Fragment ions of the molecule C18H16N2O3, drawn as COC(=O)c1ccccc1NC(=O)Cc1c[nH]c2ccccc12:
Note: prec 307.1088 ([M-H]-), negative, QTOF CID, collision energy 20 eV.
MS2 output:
{"data": {"130.0664": [8, "C9H8N-"],"136.0406": [3, "C7H6NO2-"],"146.0244": [2, "C8H4NO2-"],"150.0563": [13, "C8H8NO2-"],"231.0930": [4, "C16H11N2-"],"247.0889": [3, "C16H11N2O-"],"275.0830": [100, "C17H11N2O2-"],"307.1094": [49, "C18H15N2O3-"]}}
CCS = 168.2
